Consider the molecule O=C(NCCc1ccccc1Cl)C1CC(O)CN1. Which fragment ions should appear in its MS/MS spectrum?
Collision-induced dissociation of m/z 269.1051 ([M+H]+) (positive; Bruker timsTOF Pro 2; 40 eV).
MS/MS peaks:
68.0504 183 C4H6N+
86.0609 999 C4H8NO+
103.0549 149 C8H7+
139.0316 629 C8H8Cl+
156.0579 34 C8H11ClN+
Ion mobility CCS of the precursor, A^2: 159.4
